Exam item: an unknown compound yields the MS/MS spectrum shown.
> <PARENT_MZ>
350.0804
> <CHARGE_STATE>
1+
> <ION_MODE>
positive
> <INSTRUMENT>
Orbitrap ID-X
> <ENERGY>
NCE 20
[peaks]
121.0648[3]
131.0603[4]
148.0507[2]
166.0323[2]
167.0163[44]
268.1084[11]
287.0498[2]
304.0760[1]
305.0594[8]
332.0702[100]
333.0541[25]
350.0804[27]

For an [M+H]+ ion, the uncharged species has mass 350.0804 - 1.0073 = 349.0731 Da.
My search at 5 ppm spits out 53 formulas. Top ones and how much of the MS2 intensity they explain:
C13H17F2N3O2S2 +0.3 ppm, 93%
C15H15N3O5S -0.3 ppm, 99%
C13H9F2N7O3 -1.1 ppm, 93%
C14H21FNO2PS2 -1.2 ppm, 92%
C14H13FN5O3P -2.5 ppm, 94%
C15H15N3O5S accounts for m/z 166.0323 as C8H8NOS+, something the runner-up C14H13FN5O3P cannot do.
The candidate C15H15N3O5S wins on explained fragment intensity; error -0.3 ppm, RDBE 10.
Fragment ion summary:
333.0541 C15H13N2O5S+, loss of ammonia (H3N)
332.0702 C15H14N3O4S+, loss of water (H2O)
305.0594 C14H13N2O4S+, loss of formamide (or NH3 + CO) (CH3NO)
167.0163 C8H7O2S+, loss of C7H9N3O3
131.0603 C8H7N2+, loss of C7H9NO5S
The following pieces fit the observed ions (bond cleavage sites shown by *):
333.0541 *S(=O)(=O)c1ccc(CCNC(=O)c2ccnc(C(=O)O)c2)cc1
332.0702 *C(=O)c1cc(C(=O)NCCc2ccc(S(N)(=O)=O)cc2)ccn1
167.0163 *CCc1ccc(S(*)(=O)=O)cc1
Our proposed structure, NS(=O)(=O)c1ccc(CCNC(=O)c2ccnc(C(=O)O)c2)cc1, matches the formula C15H15N3O5S.
